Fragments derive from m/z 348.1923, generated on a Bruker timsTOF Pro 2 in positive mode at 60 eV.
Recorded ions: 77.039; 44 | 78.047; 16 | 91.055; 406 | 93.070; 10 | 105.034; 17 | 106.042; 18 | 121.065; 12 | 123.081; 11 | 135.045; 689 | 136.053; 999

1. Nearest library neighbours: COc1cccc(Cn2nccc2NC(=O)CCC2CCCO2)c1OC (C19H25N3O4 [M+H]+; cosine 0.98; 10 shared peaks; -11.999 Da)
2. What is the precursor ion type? [M+H]+
3. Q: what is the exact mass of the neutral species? 347.1845
4. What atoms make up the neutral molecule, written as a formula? C18H25N3O4
5. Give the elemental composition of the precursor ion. C18H26N3O4+
6. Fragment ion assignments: 135.045 C8H7O2+, 91.055 C7H7+, 77.039 C6H5+
7. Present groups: methoxy, secondary amine, benzene ring
8. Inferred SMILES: COc1cccc(CNC(c2nc(C)no2)C2CCOCC2)c1OC
